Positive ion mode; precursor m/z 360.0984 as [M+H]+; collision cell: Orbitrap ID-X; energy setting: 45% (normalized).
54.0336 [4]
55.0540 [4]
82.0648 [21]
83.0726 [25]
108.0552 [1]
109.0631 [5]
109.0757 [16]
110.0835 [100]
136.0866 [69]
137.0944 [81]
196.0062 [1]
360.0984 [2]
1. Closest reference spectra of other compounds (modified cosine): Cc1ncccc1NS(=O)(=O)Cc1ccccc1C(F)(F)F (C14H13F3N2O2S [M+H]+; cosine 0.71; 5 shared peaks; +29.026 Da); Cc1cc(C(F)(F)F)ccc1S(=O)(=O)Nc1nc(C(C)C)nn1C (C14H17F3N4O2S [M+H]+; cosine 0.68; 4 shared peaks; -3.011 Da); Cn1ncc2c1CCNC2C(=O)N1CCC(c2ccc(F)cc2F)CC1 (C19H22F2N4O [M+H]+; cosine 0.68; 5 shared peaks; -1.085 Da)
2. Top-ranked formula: C15H16F3N3O2S
3. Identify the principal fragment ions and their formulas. 137.0944 C7H11N3+; 136.0866 C7H10N3+; 110.0835 C6H10N2+; 109.0757 C6H9N2+; 109.0631 C5H7N3+; 55.0540 C4H7+
4. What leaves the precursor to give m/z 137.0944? C8H6F3O2S
5. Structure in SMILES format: O=S(=O)(Nc1cnn2c1CCCC2)c1ccc(CC(F)(F)F)cc1
